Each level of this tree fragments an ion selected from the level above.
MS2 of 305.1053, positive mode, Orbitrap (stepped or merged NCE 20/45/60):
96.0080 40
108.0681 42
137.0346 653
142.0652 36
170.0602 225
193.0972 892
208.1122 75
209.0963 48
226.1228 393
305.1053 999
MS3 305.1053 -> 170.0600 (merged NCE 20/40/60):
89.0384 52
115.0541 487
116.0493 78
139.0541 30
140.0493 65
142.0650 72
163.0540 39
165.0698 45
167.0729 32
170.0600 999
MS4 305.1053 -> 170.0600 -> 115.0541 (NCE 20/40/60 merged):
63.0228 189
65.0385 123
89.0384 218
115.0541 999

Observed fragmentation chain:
C16H18ClN2O2+ -(C5H10ClNO)-> C11H8NO+ -(C2HNO)-> C9H7+
So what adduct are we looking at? [M+H]+
Molecular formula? C16H17ClN2O2
Translate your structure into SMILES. CC1(C)CC(=O)C2=C(C1)NC(=O)NC2c1ccccc1Cl
